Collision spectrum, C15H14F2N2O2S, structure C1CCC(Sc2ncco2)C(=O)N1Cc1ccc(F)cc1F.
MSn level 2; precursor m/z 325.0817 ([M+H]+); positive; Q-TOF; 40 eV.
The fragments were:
|mass/charge|INTENSITY|label|
|:-:|:-:|:-:|
|256.061|42|C12H12F2NOS+|
|228.066|57|C11H12F2NS+|
|127.036|1000|C7H5F2+|
